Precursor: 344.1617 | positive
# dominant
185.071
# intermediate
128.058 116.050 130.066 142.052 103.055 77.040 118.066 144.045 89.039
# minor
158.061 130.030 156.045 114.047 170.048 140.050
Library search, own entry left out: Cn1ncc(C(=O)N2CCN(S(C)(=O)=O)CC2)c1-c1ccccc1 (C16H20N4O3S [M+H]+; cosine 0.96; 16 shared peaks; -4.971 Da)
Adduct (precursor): [M+H]+
Monoisotopic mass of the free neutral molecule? 343.1532
Composition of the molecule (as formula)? C18H21N3O4
Note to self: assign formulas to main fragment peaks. 185.071 C11H9N2O+, 170.048 C10H6N2O+, 156.045 C10H6NO+, 142.052 C9H6N2+, 77.040 C6H5+
Identify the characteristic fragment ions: 77.040 = phenyl
Count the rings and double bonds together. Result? 10
Q: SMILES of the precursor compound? COCC1(C(=O)O)CCCN1C(=O)c1cnn(C)c1-c1ccccc1
Proposed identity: 2-(methoxymethyl)-1-(1-methyl-5-phenyl-1H-pyrazole-4-carbonyl)pyrrolidine-2-carboxylic acid
Instrument: Bruker timsTOF Pro 2
Collision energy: 60 eV
CCS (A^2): 176.5
